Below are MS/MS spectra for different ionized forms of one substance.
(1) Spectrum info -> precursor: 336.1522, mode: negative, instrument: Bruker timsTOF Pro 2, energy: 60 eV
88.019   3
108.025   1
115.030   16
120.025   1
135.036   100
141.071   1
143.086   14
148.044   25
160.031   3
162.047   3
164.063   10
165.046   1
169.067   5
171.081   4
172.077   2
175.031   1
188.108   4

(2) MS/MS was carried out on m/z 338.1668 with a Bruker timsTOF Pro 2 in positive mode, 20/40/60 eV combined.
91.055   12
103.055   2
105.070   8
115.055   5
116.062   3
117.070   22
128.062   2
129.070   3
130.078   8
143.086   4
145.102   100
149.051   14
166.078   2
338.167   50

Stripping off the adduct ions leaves 337.1595 from 336.1522 as [M-H]-, 337.1595 from 338.1668 as [M+H]+.
FORMULA: C20H20FN3O
FRAGMENTS: from the [M-H]- precursor, 164.063 C8H7FN3-, 148.044 C8H5FN2-, 143.086 C11H11-, 135.036 C7H4FN2-, 115.030 C7H3N2-
SMILES: CC1(C(=O)NCc2nc3cc(F)ccc3[nH]2)CCc2ccccc2C1
